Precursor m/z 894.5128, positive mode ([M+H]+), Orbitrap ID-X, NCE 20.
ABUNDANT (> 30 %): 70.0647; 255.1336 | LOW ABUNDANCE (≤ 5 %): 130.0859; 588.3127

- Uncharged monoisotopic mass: 893.5051
- Determine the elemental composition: C50H67N7O8
- Class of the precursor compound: Organic acids and derivatives > Carboxylic acids and derivatives > Amino acids, peptides, and analogues
- 2D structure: COC(=O)NC(C(=O)N1CCCC1C(=O)Nc1ccc(C2CCC(c3ccc(NC(=O)C4CCCN4C(=O)C(NC(=O)OC)C(C)C)cc3)N2c2ccc(C(C)(C)C)cc2)cc1)C(C)C
- So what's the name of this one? Ombitasvir
